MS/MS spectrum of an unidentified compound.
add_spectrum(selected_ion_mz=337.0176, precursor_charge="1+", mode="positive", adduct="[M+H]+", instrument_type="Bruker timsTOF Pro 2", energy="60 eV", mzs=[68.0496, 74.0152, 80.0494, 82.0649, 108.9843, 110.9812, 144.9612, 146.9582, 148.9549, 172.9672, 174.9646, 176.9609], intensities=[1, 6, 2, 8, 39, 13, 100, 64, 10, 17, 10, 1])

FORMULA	C12H14Cl2N2O3S
SMILES	NC(=O)C1CCN(S(=O)(=O)c2ccc(Cl)c(Cl)c2)CC1
